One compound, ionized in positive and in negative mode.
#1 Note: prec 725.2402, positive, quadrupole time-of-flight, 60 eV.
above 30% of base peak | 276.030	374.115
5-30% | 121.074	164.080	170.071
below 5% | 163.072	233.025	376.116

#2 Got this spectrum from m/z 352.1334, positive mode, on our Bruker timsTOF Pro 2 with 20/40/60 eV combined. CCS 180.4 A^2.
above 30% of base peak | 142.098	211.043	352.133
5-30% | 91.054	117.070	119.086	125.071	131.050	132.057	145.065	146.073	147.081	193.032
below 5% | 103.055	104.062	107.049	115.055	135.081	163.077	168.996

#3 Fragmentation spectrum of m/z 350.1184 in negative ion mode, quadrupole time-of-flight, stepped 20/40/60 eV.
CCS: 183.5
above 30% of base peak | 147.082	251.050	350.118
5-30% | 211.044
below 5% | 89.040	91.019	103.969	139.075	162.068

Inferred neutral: 351.1255 from 725.2402 as [2M+Na]+; 351.1261 from 352.1334 as [M+H]+; 351.1257 from 350.1184 as [M-H]-
Question: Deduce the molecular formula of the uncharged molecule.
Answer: C16H21N3O4S
Question: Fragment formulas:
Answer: from the [2M+Na]+ precursor, 374.115 C16H21N3NaO4S+; 164.080 C6H11N3NaO+; 121.074 C5H10N2Na+
Question: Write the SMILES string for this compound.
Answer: CC(C)Cc1nnc(NS(=O)(=O)c2cccc3c2OC(C)(C)C3)o1
Question: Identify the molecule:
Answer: 2,2-dimethyl-N-[5-(2-methylpropyl)-1,3,4-oxadiazol-2-yl]-2,3-dihydro-1-benzofuran-7-sulfonamide
